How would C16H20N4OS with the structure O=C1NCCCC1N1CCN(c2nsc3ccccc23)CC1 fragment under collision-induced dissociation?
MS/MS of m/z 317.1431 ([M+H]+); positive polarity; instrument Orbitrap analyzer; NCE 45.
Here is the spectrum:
[70.065,77] [72.044,3] [98.060,2] [141.102,4] [151.032,4] [177.048,57] [203.063,5] [217.066,2] [220.090,100] [272.121,6] [317.142,6]
